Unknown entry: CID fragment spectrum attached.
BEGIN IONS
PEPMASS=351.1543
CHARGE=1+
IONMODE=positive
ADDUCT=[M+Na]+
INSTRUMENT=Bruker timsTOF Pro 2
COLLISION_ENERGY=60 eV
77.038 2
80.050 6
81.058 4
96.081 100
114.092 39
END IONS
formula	C16H20N6O2
rdbe	10
groups	alcohol; tertiary amine; pyrrolidine; pyrazole; pyrimidine
smiles	Cc1cc(C)n2ncc(-c3noc(C4(C)CC(O)CN4C)n3)c2n1
name	5-(3-{5,7-dimethylpyrazolo[1,5-a]pyrimidin-3-yl}-1,2,4-oxadiazol-5-yl)-1,5-dimethylpyrrolidin-3-ol
